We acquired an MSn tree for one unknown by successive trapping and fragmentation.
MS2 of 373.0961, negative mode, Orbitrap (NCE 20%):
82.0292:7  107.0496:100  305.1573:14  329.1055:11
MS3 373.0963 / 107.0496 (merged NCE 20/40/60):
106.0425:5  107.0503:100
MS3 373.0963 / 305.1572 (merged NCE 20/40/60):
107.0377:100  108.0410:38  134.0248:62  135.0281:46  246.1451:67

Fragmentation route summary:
C19H18ClN2O4-, minus C12H11ClN2O3 gives C7H7O-
Adduct: [M-H]-
From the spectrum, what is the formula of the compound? C19H19ClN2O4
What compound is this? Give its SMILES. Cc1ccccc1OCC(=O)NCC1CN(c2cccc(Cl)c2)C(=O)O1
